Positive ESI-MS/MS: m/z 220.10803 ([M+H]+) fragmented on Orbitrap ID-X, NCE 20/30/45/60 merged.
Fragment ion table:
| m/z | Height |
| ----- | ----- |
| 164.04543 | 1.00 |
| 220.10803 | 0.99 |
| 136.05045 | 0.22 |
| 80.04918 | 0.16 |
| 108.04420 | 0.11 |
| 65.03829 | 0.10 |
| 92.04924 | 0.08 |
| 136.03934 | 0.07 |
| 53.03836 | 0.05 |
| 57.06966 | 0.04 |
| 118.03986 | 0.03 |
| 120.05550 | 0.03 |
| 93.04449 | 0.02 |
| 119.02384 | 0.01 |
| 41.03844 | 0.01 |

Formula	C11H13N3O2
Smiles	CC(C)Cn1ncc2cc(C(=O)O)cnc21
Name	1-(2-methylpropyl)-1H-pyrazolo[3,4-b]pyridine-5-carboxylic acid
